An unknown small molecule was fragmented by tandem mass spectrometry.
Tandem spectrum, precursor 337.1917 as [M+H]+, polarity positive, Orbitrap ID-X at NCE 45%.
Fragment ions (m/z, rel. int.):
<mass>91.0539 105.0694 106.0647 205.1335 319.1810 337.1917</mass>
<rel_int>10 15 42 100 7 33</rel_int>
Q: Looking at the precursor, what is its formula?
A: C21H25N2O2+
Q: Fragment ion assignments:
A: 205.1335 C12H17N2O+, 106.0647 C7H8N+, 105.0694 C8H9+
Q: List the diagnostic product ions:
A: 91.0539 = benzyl/tropylium
Q: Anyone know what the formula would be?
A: C21H24N2O2
Q: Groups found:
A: amide; lactam; benzene ring
Q: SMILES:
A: Cc1cc(NC(=O)CCc2ccccc2)ccc1N1CCCCC1=O
